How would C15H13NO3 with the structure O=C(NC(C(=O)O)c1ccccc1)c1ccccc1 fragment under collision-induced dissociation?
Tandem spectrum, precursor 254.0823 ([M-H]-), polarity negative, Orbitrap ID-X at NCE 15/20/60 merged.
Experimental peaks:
LARGE	210.0920
MEDIUM	121.0290, 224.0711
